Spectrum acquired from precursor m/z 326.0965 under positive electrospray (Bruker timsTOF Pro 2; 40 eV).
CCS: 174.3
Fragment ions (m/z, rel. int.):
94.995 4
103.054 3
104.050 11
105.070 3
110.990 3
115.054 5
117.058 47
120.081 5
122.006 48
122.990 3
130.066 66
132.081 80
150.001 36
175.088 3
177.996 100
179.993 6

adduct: [M+H]+
formula: C17H15N3O2S
smiles: O=C(NCC1(c2ccncc2)CC1)c1ncoc1-c1cccs1
name: N-{[1-(pyridin-4-yl)cyclopropyl]methyl}-5-(thiophen-2-yl)-1,3-oxazole-4-carboxamide
